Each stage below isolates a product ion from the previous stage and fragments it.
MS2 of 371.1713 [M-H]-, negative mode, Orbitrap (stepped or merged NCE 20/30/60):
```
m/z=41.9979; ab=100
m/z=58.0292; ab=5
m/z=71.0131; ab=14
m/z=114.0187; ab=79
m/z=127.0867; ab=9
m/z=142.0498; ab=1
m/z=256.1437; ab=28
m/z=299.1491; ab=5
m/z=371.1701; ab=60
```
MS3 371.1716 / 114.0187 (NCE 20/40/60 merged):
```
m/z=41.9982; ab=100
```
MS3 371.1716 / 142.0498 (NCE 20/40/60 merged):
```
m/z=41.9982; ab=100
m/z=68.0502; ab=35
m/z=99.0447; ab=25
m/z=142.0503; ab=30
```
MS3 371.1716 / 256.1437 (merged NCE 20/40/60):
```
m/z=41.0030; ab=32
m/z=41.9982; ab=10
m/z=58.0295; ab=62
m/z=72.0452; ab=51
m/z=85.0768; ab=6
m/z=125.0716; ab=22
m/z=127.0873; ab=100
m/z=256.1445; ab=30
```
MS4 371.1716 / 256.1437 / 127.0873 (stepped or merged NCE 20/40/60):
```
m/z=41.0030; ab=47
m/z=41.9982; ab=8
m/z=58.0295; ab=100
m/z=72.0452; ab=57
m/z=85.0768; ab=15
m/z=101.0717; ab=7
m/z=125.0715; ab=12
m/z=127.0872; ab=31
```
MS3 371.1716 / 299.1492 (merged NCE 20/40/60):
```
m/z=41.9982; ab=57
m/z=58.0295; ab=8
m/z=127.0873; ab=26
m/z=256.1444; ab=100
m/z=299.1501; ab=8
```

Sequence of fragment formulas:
C19H23N4O4-, minus C4H5NO3 gives C15H18N3O-, minus C9H7N gives C6H11N2O-
C19H23N4O4-, minus C3H4O2 gives C16H19N4O2-
Question: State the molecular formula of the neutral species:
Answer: C19H24N4O4
Question: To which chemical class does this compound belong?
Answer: Indoles and derivatives / Tryptamines and derivatives
Question: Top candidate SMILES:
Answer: O=C(O)CCNC(=O)N1CCN(C(=O)CCc2c[nH]c3ccccc23)CC1
